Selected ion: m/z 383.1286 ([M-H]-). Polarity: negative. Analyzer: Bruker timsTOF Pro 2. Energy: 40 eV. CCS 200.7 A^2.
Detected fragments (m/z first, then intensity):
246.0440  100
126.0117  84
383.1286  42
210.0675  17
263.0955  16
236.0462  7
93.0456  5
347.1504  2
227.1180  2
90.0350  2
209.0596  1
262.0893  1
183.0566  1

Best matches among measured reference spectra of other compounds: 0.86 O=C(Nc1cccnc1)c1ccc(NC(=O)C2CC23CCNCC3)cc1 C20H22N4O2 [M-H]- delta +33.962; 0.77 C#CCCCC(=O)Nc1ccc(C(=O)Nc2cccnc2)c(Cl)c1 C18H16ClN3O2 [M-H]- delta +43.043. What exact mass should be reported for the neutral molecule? 384.1353. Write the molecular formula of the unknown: C20H21ClN4O2. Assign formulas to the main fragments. 263.0955 C14H16ClN2O-, 246.0440 C12H9ClN3O-, 236.0462 C13H6N3O2-, 210.0675 C12H8N3O-, 126.0117 C6H5ClN-, 93.0456 C5H5N2-. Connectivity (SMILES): O=C(Nc1cccnc1)c1ccc(NC(=O)C2CC23CCNCC3)cc1Cl.
